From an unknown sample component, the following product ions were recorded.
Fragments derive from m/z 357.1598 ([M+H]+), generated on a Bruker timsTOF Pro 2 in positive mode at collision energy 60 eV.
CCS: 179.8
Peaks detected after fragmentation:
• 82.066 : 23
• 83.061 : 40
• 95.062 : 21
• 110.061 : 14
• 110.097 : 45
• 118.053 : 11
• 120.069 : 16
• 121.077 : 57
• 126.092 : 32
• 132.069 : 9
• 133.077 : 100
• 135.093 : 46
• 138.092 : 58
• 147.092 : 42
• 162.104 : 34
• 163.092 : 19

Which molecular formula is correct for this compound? C15H24N4O4S
Candidate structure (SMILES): C1(CNS(=O)(=O)C2COC2)CCC(=O)N(CC)C1c1nccn1C
